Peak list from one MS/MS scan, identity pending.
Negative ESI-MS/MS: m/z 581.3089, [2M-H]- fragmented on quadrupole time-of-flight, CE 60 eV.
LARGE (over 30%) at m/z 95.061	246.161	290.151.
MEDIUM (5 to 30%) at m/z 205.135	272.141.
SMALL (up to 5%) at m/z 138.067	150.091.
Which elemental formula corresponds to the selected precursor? C30H41N6O6-. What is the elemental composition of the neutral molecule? C15H21N3O3. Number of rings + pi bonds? 7. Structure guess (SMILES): Cc1nn(C)cc1C(=O)N1C(C(=O)O)CC2CCCCC21.
